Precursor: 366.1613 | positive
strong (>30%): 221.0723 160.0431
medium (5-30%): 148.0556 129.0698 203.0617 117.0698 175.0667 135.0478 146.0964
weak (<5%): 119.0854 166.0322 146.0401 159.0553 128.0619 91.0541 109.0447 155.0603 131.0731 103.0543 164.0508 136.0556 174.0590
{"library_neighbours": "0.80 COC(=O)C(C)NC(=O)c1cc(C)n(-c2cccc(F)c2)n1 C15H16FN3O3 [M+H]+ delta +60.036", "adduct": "[M+H]+", "candidate_formulas": "C21H20FN3O2 (+0.2 ppm), C16H21ClFN7 (+2.5 ppm), C10H23ClF3N7O2 (-3.7 ppm); 35 CHNOPSFCl formulas within 5 ppm", "formula": "C21H20FN3O2", "precursor_ion": "C21H21FN3O2+", "diagnostic_ions": "109.0447 = fluorobenzyl; 91.0541 = benzyl/tropylium", "smiles": "Cc1cc(F)ccc1-n1ccc(C(=O)N2CCc3ccccc3C2CO)n1", "instrument": "Orbitrap ID-X", "collision_energy": "NCE 60%"}
